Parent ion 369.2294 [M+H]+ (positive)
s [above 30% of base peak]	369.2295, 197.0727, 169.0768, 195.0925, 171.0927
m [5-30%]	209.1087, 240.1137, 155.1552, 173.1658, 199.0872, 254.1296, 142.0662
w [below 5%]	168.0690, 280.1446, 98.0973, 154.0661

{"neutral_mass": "368.2212", "formula": "C21H28N4O2", "precursor_ion": "C21H29N4O2+", "fragments": "197.0727 C12H9N2O+, 195.0925 C13H11N2+, 169.0768 C11H9N2+", "groups": "amide, alcohol, tertiary amine, benzene ring, pyridine, piperazine", "smiles": "c1cc(C(=O)N2CCN(CC(C)(C)O)CC2C)c(N)c(-c2ccccc2)n1", "instrument": "Bruker timsTOF Pro 2", "collision_energy": "40 eV", "ccs": "198.3"}
